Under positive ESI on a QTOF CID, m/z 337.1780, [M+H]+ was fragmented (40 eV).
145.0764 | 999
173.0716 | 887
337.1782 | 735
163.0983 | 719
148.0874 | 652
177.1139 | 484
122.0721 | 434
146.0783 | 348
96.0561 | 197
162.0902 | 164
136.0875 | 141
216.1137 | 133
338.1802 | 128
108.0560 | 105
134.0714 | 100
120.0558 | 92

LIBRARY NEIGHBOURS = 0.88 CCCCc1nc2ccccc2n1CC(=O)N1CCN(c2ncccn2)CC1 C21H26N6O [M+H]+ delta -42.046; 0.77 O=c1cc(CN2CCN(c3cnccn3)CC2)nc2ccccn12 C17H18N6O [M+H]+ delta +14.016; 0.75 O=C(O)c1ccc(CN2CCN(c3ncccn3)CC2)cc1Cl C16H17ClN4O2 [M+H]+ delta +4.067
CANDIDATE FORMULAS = C16H25N4O2P (-2.3 ppm), C18H20N6O (+2.6 ppm), C15H24N6OS (-7.5 ppm), C12H25ClN6O3 (+9.1 ppm), C11H25N6O4P (+9.6 ppm); 39 CHNOPSFCl formulas within 10 ppm
FORMULA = C18H20N6O
PRECURSOR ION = C18H21N6O+
SMILES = Cc1nc2ccccc2n1CC(=O)N1CCN(c2ncccn2)CC1
